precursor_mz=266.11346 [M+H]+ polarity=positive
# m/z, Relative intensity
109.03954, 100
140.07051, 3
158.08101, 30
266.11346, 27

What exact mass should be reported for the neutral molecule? 265.1063
Which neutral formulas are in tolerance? C12H15N3O4 (-0.3 ppm), C10H17F2N3OS (+0.5 ppm), C9H16FN3O5 (-4.6 ppm), C7H15F4N3O3 (+4.6 ppm); 7 CHNOPSFCl formulas within 5 ppm
Formula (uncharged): C12H15N3O4
Major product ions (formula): 158.08101 C7H12NO3+; 140.07051 C7H10NO2+; 109.03954 C5H5N2O+
Total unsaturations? 7
Library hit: rac-(3aR,6aR)-5-(5-methyl-1H-pyrazole-4-carbonyl)-hexahydro-1H-furo[3,4-c]pyrrole-3a-carboxylic acid
Which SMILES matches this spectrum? Cc1[nH]ncc1C(=O)N1CC2COCC2(C(=O)O)C1
Which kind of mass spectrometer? Orbitrap ID-X
CE: 20% (normalized)
